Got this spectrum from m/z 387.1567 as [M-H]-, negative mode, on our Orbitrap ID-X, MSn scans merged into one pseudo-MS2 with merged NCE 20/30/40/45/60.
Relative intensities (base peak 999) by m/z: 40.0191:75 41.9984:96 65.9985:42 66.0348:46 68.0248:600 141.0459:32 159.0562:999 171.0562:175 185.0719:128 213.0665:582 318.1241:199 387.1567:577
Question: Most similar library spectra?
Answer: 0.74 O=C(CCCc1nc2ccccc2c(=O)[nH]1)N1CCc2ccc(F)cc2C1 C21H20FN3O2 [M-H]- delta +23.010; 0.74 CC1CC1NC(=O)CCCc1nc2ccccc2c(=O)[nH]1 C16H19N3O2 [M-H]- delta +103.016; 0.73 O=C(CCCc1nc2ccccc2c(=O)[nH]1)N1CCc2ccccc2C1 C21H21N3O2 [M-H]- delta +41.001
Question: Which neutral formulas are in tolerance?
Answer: C21H28N2OS2 (-0.8 ppm), C14H30Cl2N4O4 (-1.1 ppm), C21H20N6O2 (-2.1 ppm), C12H22FN10O2P (-2.3 ppm), C16H28F3O5P (+3.4 ppm); 56 CHNOPSFCl formulas within 5 ppm
Question: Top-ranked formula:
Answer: C21H20N6O2
Question: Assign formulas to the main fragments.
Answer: 318.1241 C19H16N3O2-, 213.0665 C12H9N2O2-, 185.0719 C11H9N2O-, 171.0562 C10H7N2O-, 159.0562 C9H7N2O-, 68.0248 C2H2N3-, 41.9984 CNO-, 40.0191 C2H2N-
Question: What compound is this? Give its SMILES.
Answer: O=C(CCCc1nc(=O)c2ccccc2[nH]1)Nc1ccc(Cn2cncn2)cc1
